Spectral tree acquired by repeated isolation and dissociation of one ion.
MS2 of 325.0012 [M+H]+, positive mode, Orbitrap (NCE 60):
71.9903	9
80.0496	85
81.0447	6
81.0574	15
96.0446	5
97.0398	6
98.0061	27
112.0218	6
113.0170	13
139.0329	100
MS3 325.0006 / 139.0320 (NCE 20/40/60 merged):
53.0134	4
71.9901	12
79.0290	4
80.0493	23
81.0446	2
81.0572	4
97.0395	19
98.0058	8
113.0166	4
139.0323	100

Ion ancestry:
C13H14BrN2OS+, minus C7H7BrO gives C6H7N2S+
Formula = C13H13BrN2OS
Smiles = Cc1cc(Br)ccc1OCCSc1ncccn1
